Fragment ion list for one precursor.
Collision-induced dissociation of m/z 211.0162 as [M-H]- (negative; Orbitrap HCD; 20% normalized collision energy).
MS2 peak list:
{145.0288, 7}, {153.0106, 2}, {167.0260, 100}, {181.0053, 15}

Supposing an [M-H]- ion, M works out to 211.0162 + 1.0073 = 212.0235 Da.
Accurate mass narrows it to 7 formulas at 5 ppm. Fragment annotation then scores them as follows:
C8H5FN2O4 +0.7 ppm, 0%
C5H10Cl2N4O +1.5 ppm, 0%
C9H9O4P -1.7 ppm, 100%
C10H9ClO3 -2.6 ppm, 100%
The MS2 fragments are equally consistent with C10H9ClO3 and with C9H9O4P; C10H9ClO3 is the formula (-2.6 ppm, RDBE 6).
Annotated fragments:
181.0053 C9H6ClO2-, loss of formaldehyde (CH2O)
167.0260 C9H8ClO-, loss of carbon dioxide (CO2)
145.0288 C9H5O2-, loss of CH3ClO
Cleavage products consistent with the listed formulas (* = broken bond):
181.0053 *CC(C(=O)O)c1cccc(Cl)c1*
167.0260 *C1CCOc2c(Cl)cccc21
Which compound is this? 8-Chlorochroman-4-carboxylic acid, C10H9ClO3, SMILES O=C(O)C1CCOc2c(Cl)cccc21.
